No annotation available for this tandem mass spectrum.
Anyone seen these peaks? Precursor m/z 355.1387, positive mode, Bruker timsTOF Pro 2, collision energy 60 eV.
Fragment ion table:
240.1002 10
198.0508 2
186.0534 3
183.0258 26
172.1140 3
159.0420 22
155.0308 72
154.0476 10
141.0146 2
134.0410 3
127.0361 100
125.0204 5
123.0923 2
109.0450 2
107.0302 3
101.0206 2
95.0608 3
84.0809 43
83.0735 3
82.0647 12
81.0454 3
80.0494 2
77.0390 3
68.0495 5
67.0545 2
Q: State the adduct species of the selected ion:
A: [M+H]+
Q: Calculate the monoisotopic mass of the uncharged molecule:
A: 354.1304
Q: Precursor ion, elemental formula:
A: C16H18F3N4O2+
Q: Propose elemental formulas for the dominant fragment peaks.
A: 240.1002 C13H13F3N+, 186.0534 C9H7F3N+, 183.0258 C9H5F2O2+, 159.0420 C8H6F3+, 155.0308 C8H5F2O+, 84.0809 C5H10N+, 82.0647 C5H8N+, 68.0495 C4H6N+
Q: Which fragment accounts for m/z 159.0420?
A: C8H6F3+
Q: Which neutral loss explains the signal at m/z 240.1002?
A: C3H5N3O2
Q: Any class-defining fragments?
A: 84.0809 = tetrahydropyridinium (piperidine type); 77.0390 = phenyl
Q: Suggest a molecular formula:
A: C16H17F3N4O2
Q: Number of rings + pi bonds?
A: 9
Q: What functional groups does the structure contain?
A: carboxylic acid, tertiary amine, benzene ring, piperidine, trifluoromethyl
Q: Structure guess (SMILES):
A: O=C(O)C(c1ccccc1C(F)(F)F)N1CCCC(n2ccnn2)C1
